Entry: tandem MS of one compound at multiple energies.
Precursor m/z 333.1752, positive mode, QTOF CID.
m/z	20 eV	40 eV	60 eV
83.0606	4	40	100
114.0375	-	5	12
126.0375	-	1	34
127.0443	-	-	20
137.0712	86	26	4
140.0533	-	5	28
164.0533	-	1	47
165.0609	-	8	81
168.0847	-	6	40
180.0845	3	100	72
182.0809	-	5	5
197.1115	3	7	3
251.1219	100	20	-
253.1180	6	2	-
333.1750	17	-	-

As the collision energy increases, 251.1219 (C13H19N2OS+) gives way to 83.0606 (C4H7N2+) as the dominant ion.
Adduct: [M+H]+
Fragments: 251.1219 C13H19N2OS+; 180.0845 C10H14NS+; 168.0847 C9H14NS+; 165.0609 C9H11NS+; 164.0533 C9H10NS+; 140.0533 C7H10NS+; 137.0712 C7H9N2O+; 127.0443 C6H9NS+
Formula: C17H24N4OS
Smiles: Cc1cnn(CCC(=O)N2CCCC(c3nc(C)c(C)s3)C2)c1
